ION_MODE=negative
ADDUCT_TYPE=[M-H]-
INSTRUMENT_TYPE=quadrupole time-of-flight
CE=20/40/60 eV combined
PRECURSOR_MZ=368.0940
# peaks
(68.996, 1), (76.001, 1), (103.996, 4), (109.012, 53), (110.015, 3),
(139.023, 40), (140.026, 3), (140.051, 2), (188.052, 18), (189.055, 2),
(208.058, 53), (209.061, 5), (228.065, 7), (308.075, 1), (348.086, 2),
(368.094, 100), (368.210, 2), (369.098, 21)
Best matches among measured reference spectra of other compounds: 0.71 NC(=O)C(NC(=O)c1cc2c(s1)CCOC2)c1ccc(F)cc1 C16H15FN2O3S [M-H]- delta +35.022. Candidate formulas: C18H18F3NO2S (+0.7 ppm), C12H23N3O6S2 (-4.2 ppm), C12H21ClFN5O3S (-6.7 ppm); 121 CHNOPSFCl formulas within 10 ppm. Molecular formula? C18H18F3NO2S. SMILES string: O=C(NC(CCc1ccccc1)C(F)(F)F)c1cc2c(s1)CCOC2. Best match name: N-(1,1,1-trifluoro-4-phenylbutan-2-yl)-4H,6H,7H-thieno[3,2-c]pyran-2-carboxamide.
